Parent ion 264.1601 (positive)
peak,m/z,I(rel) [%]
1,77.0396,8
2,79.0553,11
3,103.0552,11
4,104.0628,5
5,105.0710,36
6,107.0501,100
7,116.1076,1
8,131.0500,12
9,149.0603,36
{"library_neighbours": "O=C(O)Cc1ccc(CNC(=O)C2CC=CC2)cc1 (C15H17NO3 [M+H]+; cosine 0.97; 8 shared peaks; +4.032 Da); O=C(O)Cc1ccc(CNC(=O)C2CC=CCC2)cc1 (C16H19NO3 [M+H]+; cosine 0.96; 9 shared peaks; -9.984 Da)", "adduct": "[M+H]+", "neutral_mass": "263.1521", "formula": "C15H21NO3", "diagnostic_ions": "77.0396 = phenyl", "smiles": "CC(C)(C)CC(=O)NCc1ccc(CC(=O)O)cc1", "instrument": "Bruker timsTOF Pro 2", "collision_energy": "40 eV", "ccs": "168.3"}
